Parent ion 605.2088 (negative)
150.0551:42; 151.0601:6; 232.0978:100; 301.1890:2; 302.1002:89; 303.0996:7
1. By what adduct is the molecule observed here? [2M-H]-
2. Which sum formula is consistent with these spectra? C14H16F3NO3
3. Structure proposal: COc1ccc(C(=O)N2CCC(O)(C(F)(F)F)CC2)cc1
4. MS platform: Bruker timsTOF Pro 2
5. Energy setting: 20 eV
6. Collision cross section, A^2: 245.4
